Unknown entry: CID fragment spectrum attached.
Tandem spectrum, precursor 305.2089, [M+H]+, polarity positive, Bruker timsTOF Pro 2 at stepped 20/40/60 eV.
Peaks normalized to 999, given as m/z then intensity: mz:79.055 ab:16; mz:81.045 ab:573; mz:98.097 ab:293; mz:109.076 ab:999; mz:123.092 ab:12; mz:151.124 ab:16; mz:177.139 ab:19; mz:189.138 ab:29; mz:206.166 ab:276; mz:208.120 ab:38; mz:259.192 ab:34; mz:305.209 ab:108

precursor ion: C15H25N6O+
formula: C15H24N6O
groups: alcohol; secondary amine; pyrazole
name: {1-[(1R,2S)-2-{[(1-ethyl-1H-pyrazol-5-yl)methyl]amino}cyclohexyl]-1H-1,2,3-triazol-4-yl}methanol
smiles: CCn1nccc1CNC1CCCCC1n1cc(CO)nn1
